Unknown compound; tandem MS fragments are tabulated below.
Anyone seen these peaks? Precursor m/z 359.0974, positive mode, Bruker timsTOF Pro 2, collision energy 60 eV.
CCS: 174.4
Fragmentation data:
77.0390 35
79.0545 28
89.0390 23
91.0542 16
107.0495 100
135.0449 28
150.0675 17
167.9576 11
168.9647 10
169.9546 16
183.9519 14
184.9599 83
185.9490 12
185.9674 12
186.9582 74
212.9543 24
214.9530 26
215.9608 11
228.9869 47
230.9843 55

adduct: [M+H]+
formula: C15H23BrN2O3
smiles: COc1cc(Br)c(CNCC2CN(C)CCO2)cc1OC
